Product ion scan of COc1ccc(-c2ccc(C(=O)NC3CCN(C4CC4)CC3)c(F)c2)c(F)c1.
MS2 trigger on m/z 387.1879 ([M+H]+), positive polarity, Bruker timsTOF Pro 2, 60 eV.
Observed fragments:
- ABUNDANT (> 30 %): 247.058	219.063	204.039	176.044
- LESS ABUNDANT (5–30 %): 232.034	188.044	175.037	124.113
Collision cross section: 198.8
